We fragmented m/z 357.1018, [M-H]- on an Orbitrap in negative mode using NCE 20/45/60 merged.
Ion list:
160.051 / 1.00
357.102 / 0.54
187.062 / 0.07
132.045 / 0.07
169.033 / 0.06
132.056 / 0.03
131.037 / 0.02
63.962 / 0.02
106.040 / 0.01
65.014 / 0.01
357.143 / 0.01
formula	C17H18N4O3S
name	7-[(2-ethylphenyl)sulfonyl]-5,6,7,8-tetrahydropyrazolo[1,5-a]pyrido[4,3-d]pyrimidin-9(1H)-one
smiles	c1cc2nc3c(c(=O)n2[nH]1)CN(S(=O)(=O)c1ccccc1CC)CC3
